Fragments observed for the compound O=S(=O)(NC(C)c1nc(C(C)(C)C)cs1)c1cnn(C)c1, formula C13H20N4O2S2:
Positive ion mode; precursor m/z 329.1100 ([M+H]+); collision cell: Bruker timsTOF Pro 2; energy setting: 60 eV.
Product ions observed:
# Tall, > 30 %
153.061 [C8H11NS+], 152.054 [C8H10NS+]
# Medium, 5–30 %
168.085 [C9H14NS+], 138.038 [C7H8NS+], 112.022 [C5H6NS+]
# Short, ≤ 5 %
125.030 [C6H7NS+], 99.027
CCS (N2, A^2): 174.6
